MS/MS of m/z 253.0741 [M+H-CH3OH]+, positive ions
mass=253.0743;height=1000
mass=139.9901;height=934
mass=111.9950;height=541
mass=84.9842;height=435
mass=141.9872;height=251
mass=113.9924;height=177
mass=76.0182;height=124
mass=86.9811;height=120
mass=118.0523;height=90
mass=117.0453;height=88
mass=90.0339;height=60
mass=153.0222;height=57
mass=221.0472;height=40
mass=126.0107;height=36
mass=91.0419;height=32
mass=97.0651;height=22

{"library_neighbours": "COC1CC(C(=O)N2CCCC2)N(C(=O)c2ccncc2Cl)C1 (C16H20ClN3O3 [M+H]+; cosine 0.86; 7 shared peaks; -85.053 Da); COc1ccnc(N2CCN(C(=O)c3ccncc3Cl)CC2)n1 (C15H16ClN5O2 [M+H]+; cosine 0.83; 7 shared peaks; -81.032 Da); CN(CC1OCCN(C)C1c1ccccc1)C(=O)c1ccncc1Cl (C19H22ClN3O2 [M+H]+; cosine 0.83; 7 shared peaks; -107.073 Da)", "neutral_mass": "284.0928", "formula": "C13H17ClN2O3", "precursor_ion": "C12H14ClN2O2+", "smiles": "COCC1CC(OC)CN1C(=O)c1ccncc1Cl", "instrument": "Bruker timsTOF Pro 2", "collision_energy": "stepped 20/40/60 eV", "ccs": "150.0"}
